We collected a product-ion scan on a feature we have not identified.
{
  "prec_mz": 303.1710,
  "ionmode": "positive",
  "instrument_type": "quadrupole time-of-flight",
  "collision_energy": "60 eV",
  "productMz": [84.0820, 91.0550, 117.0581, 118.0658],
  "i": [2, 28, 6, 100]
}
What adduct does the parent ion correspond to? [M+H]+. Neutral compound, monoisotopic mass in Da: 302.1630. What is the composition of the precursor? C17H23N2O3+. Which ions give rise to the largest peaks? 118.0658 C8H8N+, 117.0581 C8H7N+, 91.0550 C7H7+. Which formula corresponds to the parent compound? C17H22N2O3. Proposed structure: CCOCC1CCN(C(=O)CN2C(=O)Cc3ccccc32)C1.
